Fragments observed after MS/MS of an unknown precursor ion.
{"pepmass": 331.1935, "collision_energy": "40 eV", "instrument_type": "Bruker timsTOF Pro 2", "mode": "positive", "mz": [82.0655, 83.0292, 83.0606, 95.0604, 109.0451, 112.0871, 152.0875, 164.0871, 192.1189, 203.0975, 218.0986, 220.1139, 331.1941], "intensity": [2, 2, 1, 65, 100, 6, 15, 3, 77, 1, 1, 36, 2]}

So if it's [M+H]+, the molecule itself is 331.1935 - 1.0073 = 330.1862 Da.
Q: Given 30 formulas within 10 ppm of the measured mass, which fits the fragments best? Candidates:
C15H24F2N4O2 -1.5 ppm, 88%
C18H23FN4O +1.9 ppm, 100%
C11H20F2N10 +6.6 ppm, 88%
C15H27FN4OS -8.3 ppm, 88%
Fragment-based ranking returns C18H23FN4O; error = +1.9 ppm, RDBE = 9.
Fragment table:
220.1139 C13H15FNO+, loss of C5H9N3
192.1189 C12H15FN+, loss of C6H9N3O
152.0875 C9H11FN+, loss of C9H13N3O
112.0871 C5H10N3+, loss of C13H14FNO
109.0451 C7H6F+, loss of C11H18N4O; fluorobenzyl
95.0604 C5H7N2+, loss of C13H17FN2O
Here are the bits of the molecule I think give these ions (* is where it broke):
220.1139 *C(=O)C1CCCN(Cc2cccc(F)c2)C1
192.1189 *C1CCCN(Cc2cccc(F)c2)C1
112.0871 *NCc1nccn1C
109.0451 *Cc1cccc(F)c1
Identified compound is 1-[(3-fluorophenyl)methyl]-N-[(1-methyl-1H-imidazol-2-yl)methyl]piperidine-3-carboxamide; C18H23FN4O; Cn1ccnc1CNC(=O)C1CCCN(Cc2cccc(F)c2)C1
